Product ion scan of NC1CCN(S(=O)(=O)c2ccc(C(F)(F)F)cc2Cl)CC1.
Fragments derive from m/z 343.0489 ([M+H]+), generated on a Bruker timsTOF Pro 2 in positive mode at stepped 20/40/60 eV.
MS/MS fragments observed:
343.050=0.38
326.023=1.00
271.976=0.25
242.949=0.28
206.994=0.22
178.987=0.83
Ion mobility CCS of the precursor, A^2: 173.1
